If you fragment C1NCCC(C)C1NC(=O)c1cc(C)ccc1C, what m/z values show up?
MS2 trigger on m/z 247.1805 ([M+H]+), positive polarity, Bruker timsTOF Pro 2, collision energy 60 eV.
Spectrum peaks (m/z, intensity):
strong (>30%): 77.040 79.055 103.055 105.071
medium (5-30%): 133.065
